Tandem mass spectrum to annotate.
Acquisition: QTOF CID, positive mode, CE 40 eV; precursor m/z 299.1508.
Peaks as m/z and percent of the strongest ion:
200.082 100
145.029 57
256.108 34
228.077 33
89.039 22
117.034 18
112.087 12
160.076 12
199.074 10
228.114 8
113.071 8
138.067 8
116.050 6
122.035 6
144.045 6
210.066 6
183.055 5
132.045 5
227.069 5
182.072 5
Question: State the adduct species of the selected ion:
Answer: [M+H]+
Question: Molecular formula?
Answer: C16H18N4O2
Question: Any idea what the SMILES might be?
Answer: CCn1nccc1NC(=O)C1CN(C)C(=O)c2ccccc21
Question: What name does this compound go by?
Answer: N-(1-ethyl-1H-pyrazol-5-yl)-2-methyl-1-oxo-1,2,3,4-tetrahydroisoquinoline-4-carboxamide
